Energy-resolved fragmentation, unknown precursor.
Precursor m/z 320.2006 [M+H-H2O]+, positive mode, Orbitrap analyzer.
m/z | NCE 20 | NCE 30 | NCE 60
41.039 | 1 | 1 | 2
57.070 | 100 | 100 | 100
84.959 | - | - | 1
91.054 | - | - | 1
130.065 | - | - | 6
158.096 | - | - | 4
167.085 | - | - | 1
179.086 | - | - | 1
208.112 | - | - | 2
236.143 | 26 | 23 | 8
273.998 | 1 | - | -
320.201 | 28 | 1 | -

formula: C22H27NO2
smiles: CC(C)(C)C(=O)N1CCCC1C(O)(c1ccccc1)c1ccccc1
